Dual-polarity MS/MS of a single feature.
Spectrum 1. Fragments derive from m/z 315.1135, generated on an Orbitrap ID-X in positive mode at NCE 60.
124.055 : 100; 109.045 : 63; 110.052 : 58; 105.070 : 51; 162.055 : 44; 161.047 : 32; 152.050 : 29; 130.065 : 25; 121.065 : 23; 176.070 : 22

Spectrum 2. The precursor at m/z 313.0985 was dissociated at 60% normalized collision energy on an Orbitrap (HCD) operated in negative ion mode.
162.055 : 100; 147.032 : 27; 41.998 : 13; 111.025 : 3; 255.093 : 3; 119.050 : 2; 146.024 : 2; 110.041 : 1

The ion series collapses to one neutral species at 314.1062 from 315.1135 as [M+H]+; 314.1058 from 313.0985 as [M-H]-.
{"formula": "C17H15FN2O3", "fragments": "from the [M+H]+ precursor, 162.055 C9H8NO2+; 161.047 C9H7NO2+; 124.055 C7H7FN+; 109.045 C7H6F+; 105.070 C8H9+", "smiles": "O=C(COc1cccc2c1CCNC2=O)Nc1ccc(F)cc1"}
